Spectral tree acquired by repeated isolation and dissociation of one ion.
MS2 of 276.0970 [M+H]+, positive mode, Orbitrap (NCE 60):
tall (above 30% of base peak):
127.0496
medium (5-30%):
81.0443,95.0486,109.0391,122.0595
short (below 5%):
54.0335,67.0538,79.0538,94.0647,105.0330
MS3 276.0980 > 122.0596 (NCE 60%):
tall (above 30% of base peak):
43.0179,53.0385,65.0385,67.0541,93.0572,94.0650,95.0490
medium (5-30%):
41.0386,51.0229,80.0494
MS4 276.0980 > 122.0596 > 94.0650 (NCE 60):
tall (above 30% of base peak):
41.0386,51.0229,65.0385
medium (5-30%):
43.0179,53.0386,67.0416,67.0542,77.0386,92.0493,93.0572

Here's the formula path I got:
C13H14N3O4+ -(C6H6N2O3)-> C7H8NO+ -(CO)-> C6H8N+
- Predicted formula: C13H13N3O4
- Assigned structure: Cc1ncc(C(=O)N2CCc3occc3C2C(=O)O)[nH]1
